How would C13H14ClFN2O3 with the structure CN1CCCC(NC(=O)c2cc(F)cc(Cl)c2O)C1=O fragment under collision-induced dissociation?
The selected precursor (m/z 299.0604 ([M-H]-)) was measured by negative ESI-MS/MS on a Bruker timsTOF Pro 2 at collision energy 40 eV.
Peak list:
peakList = [(89.0041, 352), (97.0766, 23, "C5H9N2-"), (109.0096, 814, "C6H2FO-"), (143.9777, 109), (144.9861, 1000, "C6H3ClFO-"), (157.9937, 72, "C7H4ClFO-"), (169.9816, 143, "C7H2ClFNO-"), (187.9915, 47, "C7H4ClFNO2-"), (210.0136, 27, "C10H6ClFNO-"), (253.0167, 37), (255.0720, 154, "C12H13ClFN2O-"), (299.0615, 294, "C13H13ClFN2O3-")]
CCS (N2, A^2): 166.9
